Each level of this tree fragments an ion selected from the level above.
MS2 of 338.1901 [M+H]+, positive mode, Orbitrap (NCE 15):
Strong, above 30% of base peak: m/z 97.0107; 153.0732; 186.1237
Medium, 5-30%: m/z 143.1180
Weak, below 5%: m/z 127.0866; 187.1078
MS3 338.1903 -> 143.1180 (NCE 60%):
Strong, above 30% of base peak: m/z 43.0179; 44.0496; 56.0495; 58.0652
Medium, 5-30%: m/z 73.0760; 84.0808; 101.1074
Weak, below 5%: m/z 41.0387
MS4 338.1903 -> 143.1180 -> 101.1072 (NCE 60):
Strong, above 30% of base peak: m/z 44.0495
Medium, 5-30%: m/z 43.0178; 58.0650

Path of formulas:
C17H28N3O2S+ -(C10H13NOS)-> C7H15N2O+ -(C2H2O)-> C5H13N2+
From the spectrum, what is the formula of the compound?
C17H27N3O2S
Which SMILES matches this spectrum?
O=C(NC(CC(C)C)c1cccs1)N1CCCN(C(C)=O)CC1
